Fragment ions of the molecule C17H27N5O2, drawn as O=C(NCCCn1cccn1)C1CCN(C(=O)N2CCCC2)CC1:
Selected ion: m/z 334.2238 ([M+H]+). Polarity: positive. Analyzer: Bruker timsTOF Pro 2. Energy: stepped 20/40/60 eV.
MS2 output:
81.0447;10%
98.0604;10%
109.0764;100%
112.0762;5%
195.1134;7%
209.1293;3%
219.1609;6%
263.1509;4%
334.2243;34%
CCS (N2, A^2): 176.3
